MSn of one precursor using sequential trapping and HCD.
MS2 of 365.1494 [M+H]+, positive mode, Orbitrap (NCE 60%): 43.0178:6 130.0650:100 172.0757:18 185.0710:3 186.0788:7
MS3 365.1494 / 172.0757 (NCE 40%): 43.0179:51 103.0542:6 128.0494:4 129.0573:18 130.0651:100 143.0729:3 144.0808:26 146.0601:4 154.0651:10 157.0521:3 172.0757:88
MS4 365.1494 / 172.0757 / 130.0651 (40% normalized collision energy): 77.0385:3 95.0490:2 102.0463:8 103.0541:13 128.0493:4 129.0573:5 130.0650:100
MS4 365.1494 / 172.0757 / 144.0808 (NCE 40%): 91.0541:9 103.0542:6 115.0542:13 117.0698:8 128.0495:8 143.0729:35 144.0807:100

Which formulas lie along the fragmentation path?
C21H21N2O4+, minus C10H11NO3 gives C11H10NO+, minus C2H2O gives C9H8N+
C21H21N2O4+, minus C10H11NO3 gives C11H10NO+, minus CO gives C10H10N+
1. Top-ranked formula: C21H20N2O4
2. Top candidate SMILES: CC(=O)c1cn(CC(=O)NC(Cc2ccccc2)C(=O)O)c2ccccc12
3. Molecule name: EiM08-11072
